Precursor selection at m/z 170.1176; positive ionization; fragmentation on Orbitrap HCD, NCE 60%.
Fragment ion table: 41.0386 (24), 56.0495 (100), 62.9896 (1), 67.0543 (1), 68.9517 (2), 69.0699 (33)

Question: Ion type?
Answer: [M+H]+
Question: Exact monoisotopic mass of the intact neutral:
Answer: 169.1103
Question: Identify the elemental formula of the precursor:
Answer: C9H16NO2+
Question: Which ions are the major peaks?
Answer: 69.0699 C5H9+; 56.0495 C3H6N+; 41.0386 C3H5+
Question: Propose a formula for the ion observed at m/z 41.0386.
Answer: C3H5+
Question: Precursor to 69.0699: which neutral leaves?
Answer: C4H7NO2
Question: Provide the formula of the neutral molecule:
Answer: C9H15NO2
Question: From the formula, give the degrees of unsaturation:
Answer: 3
Question: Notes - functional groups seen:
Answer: carboxylic acid, tertiary amine
Question: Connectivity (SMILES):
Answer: C1CCCC1N1CCC1C(=O)O
